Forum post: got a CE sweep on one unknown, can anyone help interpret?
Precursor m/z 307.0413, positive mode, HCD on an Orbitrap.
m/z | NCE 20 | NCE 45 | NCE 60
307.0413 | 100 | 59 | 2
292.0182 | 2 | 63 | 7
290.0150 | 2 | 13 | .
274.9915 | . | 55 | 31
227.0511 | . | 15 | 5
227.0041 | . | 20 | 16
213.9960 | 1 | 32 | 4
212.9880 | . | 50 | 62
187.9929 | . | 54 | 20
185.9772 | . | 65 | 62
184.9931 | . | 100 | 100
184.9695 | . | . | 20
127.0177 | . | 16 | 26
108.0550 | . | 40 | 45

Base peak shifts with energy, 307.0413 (C13H12ClN4OS+) first, then 184.9931 (C7H6ClN2S+) at the top of the ramp.
1. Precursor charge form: [M+H]+
2. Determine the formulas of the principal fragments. 292.0182 C12H9ClN4OS+, 290.0150 C13H9ClN3OS+, 274.9915 C12H6ClN3OS+, 227.0041 C9H8ClN2OS+, 213.9960 C8H7ClN2OS+, 212.9880 C8H6ClN2OS+, 185.9772 C7H5ClNOS+, 184.9931 C7H6ClN2S+
3. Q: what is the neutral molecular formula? C13H11ClN4OS
4. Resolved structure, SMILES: COc1ccc(Cl)c2sc(NCc3ncccn3)nc12
5. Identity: 7-chloro-4-methoxy-N-[(pyrimidin-2-yl)methyl]-1,3-benzothiazol-2-amine
